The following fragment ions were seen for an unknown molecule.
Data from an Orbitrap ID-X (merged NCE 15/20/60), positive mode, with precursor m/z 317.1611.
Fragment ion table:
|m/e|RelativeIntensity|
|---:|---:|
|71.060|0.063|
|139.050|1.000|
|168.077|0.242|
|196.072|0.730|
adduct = [M+H]+
neutral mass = 316.1535
fragments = 196.072 C8H10N3O3+, 168.077 C7H10N3O2+, 139.050 C6H7N2O2+, 71.060 C3H7N2+
formula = C16H20N4O3
rdbe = 9
groups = amide; methoxy; benzene ring; pyrazole
smiles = N(C(=O)CNC(=O)c1cn(C)nc1OC)c1cccc(C)c1C
